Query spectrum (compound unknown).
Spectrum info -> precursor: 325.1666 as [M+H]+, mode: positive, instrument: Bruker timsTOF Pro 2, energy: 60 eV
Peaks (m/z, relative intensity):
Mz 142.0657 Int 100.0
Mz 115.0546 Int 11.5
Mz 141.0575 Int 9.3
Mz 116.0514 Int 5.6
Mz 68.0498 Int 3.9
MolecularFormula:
C18H20N4O2
Name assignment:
3-[(3,5-dimethyl-1,2-oxazol-4-yl)methyl]-3-methyl-1-[(quinolin-8-yl)methyl]urea
SMILES:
Cc1noc(C)c1CN(C)C(=O)NCc1cccc2cccnc12
